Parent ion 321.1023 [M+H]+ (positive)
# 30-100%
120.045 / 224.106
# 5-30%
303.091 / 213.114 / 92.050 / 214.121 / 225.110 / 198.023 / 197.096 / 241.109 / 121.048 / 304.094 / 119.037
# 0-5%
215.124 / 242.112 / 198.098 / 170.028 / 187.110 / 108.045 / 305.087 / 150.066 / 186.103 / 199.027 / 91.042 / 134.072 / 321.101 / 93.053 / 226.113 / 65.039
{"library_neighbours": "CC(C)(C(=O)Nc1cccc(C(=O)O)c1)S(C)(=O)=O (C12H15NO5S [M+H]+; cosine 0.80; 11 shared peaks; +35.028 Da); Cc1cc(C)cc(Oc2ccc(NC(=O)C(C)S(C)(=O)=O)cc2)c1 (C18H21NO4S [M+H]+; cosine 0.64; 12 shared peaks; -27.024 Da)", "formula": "C14H16N4O3S", "smiles": "CS(=O)(=O)Nc1cccc(C(=O)Nc2cc3n(n2)CCC3)c1", "instrument": "Bruker timsTOF Pro 2", "collision_energy": "40 eV", "ccs": "178.7"}
